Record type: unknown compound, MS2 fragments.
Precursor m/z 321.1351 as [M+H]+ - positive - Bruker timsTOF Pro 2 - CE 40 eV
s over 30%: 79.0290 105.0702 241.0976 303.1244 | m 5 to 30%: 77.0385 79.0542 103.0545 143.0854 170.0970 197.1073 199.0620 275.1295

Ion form [M+H]+; neutral M computed as 321.1351 - 1.0073 = 320.1278.
Formula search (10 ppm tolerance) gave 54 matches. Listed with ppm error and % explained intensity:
C9H18FN8O2P +1.2 ppm, 100%
C18H16N4O2 +1.6 ppm, 100%
C15H17FN4O3 -2.0 ppm, 100%
C16H21N2O3P -3.6 ppm, 100%
C11H13FN10O +6.4 ppm, 97%
Parsimony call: C18H16N4O2 (+1.6 ppm, RDBE 13) beats C15H17FN4O3, which covers the fragments equally but needs more heteroatom kinds.
Identify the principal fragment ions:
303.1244 C18H15N4O+, loss of water (H2O)
241.0976 C14H13N2O2+, loss of C4H4N2
199.0620 C10H7N4O+, loss of C8H10O
197.1073 C13H13N2+, loss of C5H4N2O2
105.0702 C8H9+, loss of C10H8N4O2
103.0545 C8H7+, loss of C10H10N4O2
79.0290 C4H3N2+, loss of C14H14N2O2
Observed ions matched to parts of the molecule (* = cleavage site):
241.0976 *C(=O)Nc1cccnc1Oc1cccc(C)c1C
199.0620 *c1ncccc1NC(=O)c1cnccn1
105.0702 *c1cccc(C)c1C
103.0545 *c1cccc(C)c1C
ID: Cc1cccc(Oc2ncccc2NC(=O)c2cnccn2)c1C  FORMULA: C18H16N4O2
